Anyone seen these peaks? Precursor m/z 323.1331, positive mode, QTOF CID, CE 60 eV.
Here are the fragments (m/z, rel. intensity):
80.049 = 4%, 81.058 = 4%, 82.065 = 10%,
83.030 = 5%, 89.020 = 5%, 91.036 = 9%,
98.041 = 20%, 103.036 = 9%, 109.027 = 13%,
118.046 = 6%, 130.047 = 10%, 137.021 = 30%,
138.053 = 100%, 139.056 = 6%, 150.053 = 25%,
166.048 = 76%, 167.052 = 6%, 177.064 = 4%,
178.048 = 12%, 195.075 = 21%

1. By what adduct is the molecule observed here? [M+H]+
2. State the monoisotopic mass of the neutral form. 322.1253
3. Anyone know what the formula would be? C12H17F3N4O3
4. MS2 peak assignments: 195.075 C7H10F3N2O+, 166.048 C6H7F3NO+, 150.053 C6H7F3N+, 138.053 C5H7F3N+, 137.021 C5H4F3O+
5. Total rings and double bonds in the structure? 5
6. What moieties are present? amide, lactam, tertiary amine, piperazine, pyrrolidine, trifluoromethyl
7. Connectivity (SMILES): NC(=O)C1CN(CC(=O)N2CCNC(=O)C2)CC1C(F)(F)F
